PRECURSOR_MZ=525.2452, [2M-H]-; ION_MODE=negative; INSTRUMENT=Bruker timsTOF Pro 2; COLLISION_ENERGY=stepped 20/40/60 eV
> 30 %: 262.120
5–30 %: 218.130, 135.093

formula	C13H17N3O3
groups	carboxylic acid, lactam, imidazole
smiles	n1cc(C2C(C(=O)O)CCC(=O)N2C2CC2)n(C)c1
name	rac-(2R,3R)-1-cyclopropyl-2-(1-methyl-1H-imidazol-5-yl)-6-oxopiperidine-3-carboxylic acid
